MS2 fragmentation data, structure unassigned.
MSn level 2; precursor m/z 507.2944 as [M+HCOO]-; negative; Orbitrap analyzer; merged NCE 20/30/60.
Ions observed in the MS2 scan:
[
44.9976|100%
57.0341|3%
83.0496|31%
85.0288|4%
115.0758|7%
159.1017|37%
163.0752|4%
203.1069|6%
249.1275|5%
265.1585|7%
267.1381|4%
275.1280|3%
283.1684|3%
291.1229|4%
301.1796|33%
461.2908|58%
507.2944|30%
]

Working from [M+HCOO]-: M = 507.2944 - 44.9982 = 462.2962 Da.
Accurate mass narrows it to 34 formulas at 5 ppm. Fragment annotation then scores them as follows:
C23H38N6O4 +1.6 ppm, 80%
C28H40F2O3 +3.6 ppm, 80%
C21H35FN10O -3.8 ppm, 80%
C27H42O6 -4.2 ppm, 95%
C23H38F4N4O -4.3 ppm, 83%
Assigned: C27H42O6; ppm error -4.2; rings + double bonds 7.
Main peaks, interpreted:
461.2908 C27H41O6-, loss of formic acid from the adduct (CH2O2)
301.1796 C19H25O3-, loss of C9H18O5
265.1585 C19H21O-, loss of C9H22O7
203.1069 C13H15O2-, loss of C15H28O6
159.1017 C8H15O3-, loss of C20H28O5
115.0758 C6H11O2-, loss of C22H32O6
83.0496 C5H7O-, loss of C23H36O7
Substructure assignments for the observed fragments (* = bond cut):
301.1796 *C1CC=C2C3=C(CCC21C)C1(C)CC(O)C(O)CC1C(=O)C3
159.1017 *C(C)(O)C(O)CCC(C)(C)O
115.0758 *C(O)CCC(C)(C)O
Result: Podecdysone B | C27H42O6 | C(C)(O)(C(O)CCC(C)(C)O)C1CC=C2C3=C(CCC21C)C1(C)CC(O)C(O)CC1C(=O)C3
